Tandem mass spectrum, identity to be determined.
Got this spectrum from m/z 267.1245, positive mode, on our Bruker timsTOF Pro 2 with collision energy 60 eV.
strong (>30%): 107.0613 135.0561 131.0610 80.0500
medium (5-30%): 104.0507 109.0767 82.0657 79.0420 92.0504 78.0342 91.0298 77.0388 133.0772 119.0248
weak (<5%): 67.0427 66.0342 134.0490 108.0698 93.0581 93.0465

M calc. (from [M+H]+): 267.1245 - 1.0073 = 266.1172 Da
Q: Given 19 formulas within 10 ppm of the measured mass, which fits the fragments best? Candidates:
C15H14N4O +1.7 ppm, 100%
C12H15FN4O2 -2.6 ppm, 100%
C13H19N2O2P -4.5 ppm, 100%
Both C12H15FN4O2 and C15H14N4O rationalize the MS/MS pattern to the same extent, and the correct formula is C15H14N4O (+1.7 ppm, RDBE 11).
Interpretation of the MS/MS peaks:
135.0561 C7H7N2O+, loss of C8H8N2
131.0610 C8H7N2+, loss of C7H8N2O
109.0767 C6H9N2+, loss of C9H6N2O
107.0613 C6H7N2+, loss of C9H8N2O
92.0504 C6H6N+, loss of C9H9N3O
91.0298 C5H3N2+, loss of C10H12N2O
80.0500 C5H6N+, loss of C10H9N3O
79.0420 C5H5N+, loss of C10H10N3O
78.0342 C5H4N+, loss of C10H11N3O
Here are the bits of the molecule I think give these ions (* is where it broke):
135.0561 *C(=O)Nc1cccnc1C
131.0610 *Cc1c[nH]c2ncccc12
109.0767 *Nc1cccnc1C
107.0613 *Nc1cccnc1C
Answer: C15H14N4O, Cc1ncccc1NC(=O)Cc1c[nH]c2ncccc12
Exact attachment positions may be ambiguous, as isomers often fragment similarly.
